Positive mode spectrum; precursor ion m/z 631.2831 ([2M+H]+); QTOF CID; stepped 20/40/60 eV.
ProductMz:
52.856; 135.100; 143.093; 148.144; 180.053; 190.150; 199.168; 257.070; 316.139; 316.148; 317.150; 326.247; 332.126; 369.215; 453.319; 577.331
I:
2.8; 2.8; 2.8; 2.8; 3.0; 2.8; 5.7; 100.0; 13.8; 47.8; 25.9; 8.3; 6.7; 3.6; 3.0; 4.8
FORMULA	C17H18FN3O2
RDBE	10
SMILES	Cc1ccc(NC(=O)c2cncc(F)c2)cc1C(=O)NC(C)C
